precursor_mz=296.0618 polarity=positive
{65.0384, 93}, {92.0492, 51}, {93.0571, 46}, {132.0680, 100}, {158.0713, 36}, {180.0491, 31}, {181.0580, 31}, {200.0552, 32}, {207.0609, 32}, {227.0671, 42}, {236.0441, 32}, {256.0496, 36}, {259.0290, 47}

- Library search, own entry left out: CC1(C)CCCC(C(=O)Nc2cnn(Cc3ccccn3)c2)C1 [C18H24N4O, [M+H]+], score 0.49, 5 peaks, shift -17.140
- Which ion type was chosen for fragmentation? [M+H]+
- what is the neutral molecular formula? C11H7F6N3
- Best-matching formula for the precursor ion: C11H8F6N3+
- Molecule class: Azoles / Pyrazoles
- Can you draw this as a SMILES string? Nc1ccc(-n2nc(C(F)(F)F)cc2C(F)(F)F)cc1
- Instrument: Orbitrap ID-X
- Energy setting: NCE 60%
